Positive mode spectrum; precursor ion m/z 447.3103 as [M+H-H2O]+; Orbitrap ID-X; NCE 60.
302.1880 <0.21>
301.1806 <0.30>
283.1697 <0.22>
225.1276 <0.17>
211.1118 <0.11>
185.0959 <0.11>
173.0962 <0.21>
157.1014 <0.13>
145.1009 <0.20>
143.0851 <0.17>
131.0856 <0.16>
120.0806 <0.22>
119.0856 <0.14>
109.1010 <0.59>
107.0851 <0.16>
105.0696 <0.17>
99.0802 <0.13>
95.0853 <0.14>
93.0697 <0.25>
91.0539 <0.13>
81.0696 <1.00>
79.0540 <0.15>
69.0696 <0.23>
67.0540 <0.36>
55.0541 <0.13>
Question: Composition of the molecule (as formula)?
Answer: C27H44O6
Question: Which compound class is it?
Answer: Lipids and lipid-like molecules > Steroids and steroid derivatives > Bile acids, alcohols and derivatives
Question: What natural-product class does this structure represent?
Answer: Terpenoids / Steroids / Ecdysteroids
Question: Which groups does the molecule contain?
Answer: ketone, alcohol, steroid-type tetracycle
Question: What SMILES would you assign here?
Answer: CC(C(O)CCC(C)(C)O)C1CCC2(O)C3=CC(=O)C4CC(O)C(O)CC4(C)C3CCC12C
